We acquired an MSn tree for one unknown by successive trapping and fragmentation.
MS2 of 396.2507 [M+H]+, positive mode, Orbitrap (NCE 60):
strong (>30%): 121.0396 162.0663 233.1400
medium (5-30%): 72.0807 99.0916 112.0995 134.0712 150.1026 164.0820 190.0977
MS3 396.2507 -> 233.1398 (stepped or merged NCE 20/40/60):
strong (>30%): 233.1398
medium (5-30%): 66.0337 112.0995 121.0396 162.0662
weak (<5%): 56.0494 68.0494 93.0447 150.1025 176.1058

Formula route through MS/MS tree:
C21H30N7O+ -(C9H13N3)-> C12H17N4O+
1. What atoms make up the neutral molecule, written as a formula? C21H29N7O
2. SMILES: CCN1CCN(c2ncc(C(=O)N3CCN(c4ccccn4)CC3)c(C)n2)CC1
